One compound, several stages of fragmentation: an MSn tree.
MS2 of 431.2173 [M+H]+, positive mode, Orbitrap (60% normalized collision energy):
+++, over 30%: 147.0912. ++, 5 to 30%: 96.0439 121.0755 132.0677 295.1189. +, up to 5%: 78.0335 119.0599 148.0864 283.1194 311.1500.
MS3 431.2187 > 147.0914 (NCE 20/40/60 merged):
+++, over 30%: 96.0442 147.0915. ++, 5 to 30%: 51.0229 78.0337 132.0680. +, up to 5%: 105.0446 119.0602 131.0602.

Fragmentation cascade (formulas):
C24H27N6O2+ -(C15H16N4O2)-> C9H11N2+
Q: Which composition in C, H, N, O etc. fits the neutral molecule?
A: C24H26N6O2
Q: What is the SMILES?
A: COc1ccc(-c2cc3nc(C)cc(N4CCN(c5ccccn5)CC4)n3n2)cc1OC
